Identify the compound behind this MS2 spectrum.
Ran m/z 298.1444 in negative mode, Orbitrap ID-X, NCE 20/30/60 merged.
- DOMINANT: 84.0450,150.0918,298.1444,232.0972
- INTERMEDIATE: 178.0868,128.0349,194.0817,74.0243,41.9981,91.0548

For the [M-H]- case the neutral comes to 298.1444 + 1.0073 = 299.1517 Da.
5 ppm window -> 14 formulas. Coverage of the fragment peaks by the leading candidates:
C8H19F2N7O3 -0.2 ppm, 98%
C18H21NO3 -1.6 ppm, 100%
C12H22N5O2P +1.9 ppm, 78%
C9H23FN5O3P -1.9 ppm, 70%
C11H18FN7O2 +3.6 ppm, 78%
Looks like C18H21NO3 is the answer: fragments fit, -1.6 ppm, RDBE 9.
So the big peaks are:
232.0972 C13H14NO3-, loss of C5H6
194.0817 C10H12NO3-, loss of C8H8
178.0868 C10H12NO2-, loss of C8H8O
150.0918 C9H12NO-, loss of C9H8O2
128.0349 C5H6NO3-, loss of C13H14
91.0548 C7H7-, loss of C11H13NO3
84.0450 C4H6NO-, loss of C14H14O2
74.0243 C2H4NO2-, loss of C16H16O; glycinate
41.9981 CNO-, loss of C17H20O2; cyanate
Candidate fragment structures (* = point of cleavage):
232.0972 *CC(*)C(=O)N(CCc1ccccc1)CC(=O)O
194.0817 *N(CC(=O)O)C(=O)C1CC2C=CC1C2
178.0868 *N(CCc1ccccc1)CC(=O)O
128.0349 *CCN(CC(=O)O)C(*)=O
Our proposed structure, O=C(O)CN(CCc1ccccc1)C(=O)C1CC2C=CC1C2, matches the formula C18H21NO3.
